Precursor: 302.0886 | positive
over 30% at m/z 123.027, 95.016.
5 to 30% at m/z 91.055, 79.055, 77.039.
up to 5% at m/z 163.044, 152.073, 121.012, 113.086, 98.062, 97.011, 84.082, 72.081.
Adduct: [M+H]+. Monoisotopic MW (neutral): 301.0806. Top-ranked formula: C13H19NO3S2. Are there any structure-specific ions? 77.039 = phenyl. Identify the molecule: N-(1-methanesulfonylpropan-2-yl)-N-methyl-2-(phenylsulfanyl)acetamide. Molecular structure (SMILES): CC(CS(C)(=O)=O)N(C)C(=O)CSc1ccccc1. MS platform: Bruker timsTOF Pro 2. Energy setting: 60 eV. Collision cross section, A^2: 161.9.
